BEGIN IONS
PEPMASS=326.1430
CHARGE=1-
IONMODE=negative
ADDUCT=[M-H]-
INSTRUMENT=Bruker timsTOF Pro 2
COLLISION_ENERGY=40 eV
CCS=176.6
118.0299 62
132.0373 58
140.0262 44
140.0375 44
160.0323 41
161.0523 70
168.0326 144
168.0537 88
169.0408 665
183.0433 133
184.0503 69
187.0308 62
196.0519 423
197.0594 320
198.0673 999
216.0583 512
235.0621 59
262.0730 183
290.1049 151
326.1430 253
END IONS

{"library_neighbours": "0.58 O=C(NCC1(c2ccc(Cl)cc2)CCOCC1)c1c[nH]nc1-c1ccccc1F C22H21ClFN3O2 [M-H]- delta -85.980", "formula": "C17H18FN5O", "groups": "amide, benzene ring, pyrazole, aryl fluoride", "smiles": "n1[nH]cc(C(=O)N(C)Cc2cnn(CC)c2)c1-c1ccccc1F"}
